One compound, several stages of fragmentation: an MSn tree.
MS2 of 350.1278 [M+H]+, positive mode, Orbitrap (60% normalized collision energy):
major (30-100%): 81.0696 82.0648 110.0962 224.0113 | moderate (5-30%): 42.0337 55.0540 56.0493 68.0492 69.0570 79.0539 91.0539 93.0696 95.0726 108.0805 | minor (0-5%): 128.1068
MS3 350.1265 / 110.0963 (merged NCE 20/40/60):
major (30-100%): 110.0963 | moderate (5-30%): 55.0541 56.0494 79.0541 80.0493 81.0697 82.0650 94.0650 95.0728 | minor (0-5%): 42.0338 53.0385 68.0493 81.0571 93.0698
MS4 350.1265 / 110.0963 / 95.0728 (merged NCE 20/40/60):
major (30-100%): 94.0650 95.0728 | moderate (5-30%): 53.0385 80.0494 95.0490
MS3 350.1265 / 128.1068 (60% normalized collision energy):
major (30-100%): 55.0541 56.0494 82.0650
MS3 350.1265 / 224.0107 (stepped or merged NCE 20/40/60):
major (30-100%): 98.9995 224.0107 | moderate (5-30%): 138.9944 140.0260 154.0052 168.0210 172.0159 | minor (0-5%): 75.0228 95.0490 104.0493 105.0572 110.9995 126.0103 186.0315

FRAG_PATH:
C17H21ClN3O3+, minus C10H9ClN2O3 gives C7H12N+, minus CH3 gives C6H9N+
C17H21ClN3O3+, minus C7H14N2 gives C10H7ClNO3+
- Chemical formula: C17H20ClN3O3
- Name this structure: Azasetron
- Which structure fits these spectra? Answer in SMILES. CN1C(=O)COc2c(C(=O)NC3CN4CCC3CC4)cc(Cl)cc21
